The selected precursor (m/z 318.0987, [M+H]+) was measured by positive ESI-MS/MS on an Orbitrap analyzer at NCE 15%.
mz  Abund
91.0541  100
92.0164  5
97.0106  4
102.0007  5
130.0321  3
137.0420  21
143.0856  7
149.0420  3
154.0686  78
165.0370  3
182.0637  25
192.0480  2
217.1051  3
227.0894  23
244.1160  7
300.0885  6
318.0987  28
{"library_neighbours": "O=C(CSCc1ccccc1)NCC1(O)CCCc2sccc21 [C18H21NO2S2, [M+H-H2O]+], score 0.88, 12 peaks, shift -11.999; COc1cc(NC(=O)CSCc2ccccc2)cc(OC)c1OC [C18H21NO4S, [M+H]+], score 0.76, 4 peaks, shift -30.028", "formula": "C17H19NOS2", "fragments": "300.0885 C17H18NS2+, 182.0637 C9H12NOS+, 154.0686 C8H12NS+, 137.0420 C8H9S+, 91.0541 C7H7+", "neutral_losses": "H2O (water) to 300.0885", "diagnostic_ions": "91.0541 = benzyl/tropylium", "rdbe": "9", "smiles": "O=C(CSCc1ccccc1)NCC1(c2ccsc2)CC1", "name": "2-(benzylsulfanyl)-N-{[1-(thiophen-3-yl)cyclopropyl]methyl}acetamide"}
